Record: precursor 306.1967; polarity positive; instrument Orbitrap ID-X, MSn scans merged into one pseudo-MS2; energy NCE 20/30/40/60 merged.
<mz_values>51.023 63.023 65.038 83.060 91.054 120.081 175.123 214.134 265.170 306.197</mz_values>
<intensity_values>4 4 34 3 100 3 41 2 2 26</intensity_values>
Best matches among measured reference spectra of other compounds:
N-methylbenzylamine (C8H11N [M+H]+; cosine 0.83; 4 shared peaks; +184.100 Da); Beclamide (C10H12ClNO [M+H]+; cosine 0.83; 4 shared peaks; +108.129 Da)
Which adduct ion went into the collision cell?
[M+H]+
Formulas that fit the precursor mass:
C20H23N3 (+0.7 ppm), C12H24F5N3 (+1.3 ppm), C10H21F2N9 (+2.0 ppm), C12H27N5O2S (+2.9 ppm), C17H24FN3O (-3.0 ppm); 6 CHNOPSFCl formulas within 5 ppm
Best-fit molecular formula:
C20H23N3
What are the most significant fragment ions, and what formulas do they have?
175.123 C11H15N2+, 91.054 C7H7+, 51.023 C4H3+
Identify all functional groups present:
tertiary amine, nitrile, benzene ring, piperazine
Structure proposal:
N#CCC1CN(Cc2ccccc2)CCN1Cc1ccccc1
